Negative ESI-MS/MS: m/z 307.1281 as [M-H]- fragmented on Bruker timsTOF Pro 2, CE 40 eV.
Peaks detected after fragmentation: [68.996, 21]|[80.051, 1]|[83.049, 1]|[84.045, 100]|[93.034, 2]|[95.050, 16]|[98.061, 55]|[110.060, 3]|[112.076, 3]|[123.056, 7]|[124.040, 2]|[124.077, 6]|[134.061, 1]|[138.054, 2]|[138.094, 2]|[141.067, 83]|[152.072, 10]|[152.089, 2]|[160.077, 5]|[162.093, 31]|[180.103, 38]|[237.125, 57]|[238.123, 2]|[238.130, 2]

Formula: C13H19F3N2O3
Groups: amide, alcohol, trifluoromethyl
Smiles: FC(F)(F)C1(O)CCCN(C(=O)C2(C(=O)NC)CC2)CC1
